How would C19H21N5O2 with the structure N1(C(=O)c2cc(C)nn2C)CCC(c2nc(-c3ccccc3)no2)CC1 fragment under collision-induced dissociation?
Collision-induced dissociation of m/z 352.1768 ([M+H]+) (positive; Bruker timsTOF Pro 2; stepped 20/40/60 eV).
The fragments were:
above 30% of base peak: [123.0560 [C6H7N2O+],352.1781 [C19H22N5O2+]]
5-30%: [145.0402 [C8H5N2O+],206.1295 [C11H16N3O+]]
below 5%: [77.0394 [C6H5+],109.0766 [C6H9N2+]]
CCS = 178.0
